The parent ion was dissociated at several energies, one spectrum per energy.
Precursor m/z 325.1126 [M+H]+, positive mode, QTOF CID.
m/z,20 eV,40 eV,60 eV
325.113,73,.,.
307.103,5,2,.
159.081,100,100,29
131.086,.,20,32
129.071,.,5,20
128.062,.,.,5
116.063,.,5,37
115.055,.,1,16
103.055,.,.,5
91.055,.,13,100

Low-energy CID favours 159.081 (C11H11O+), whereas high-energy CID favours 91.055 (C7H7+).
1. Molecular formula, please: C17H16N4OS
2. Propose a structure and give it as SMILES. N#Cc1c(NC(=O)c2ccc3c(c2)CCCC3)nc2n1CCS2
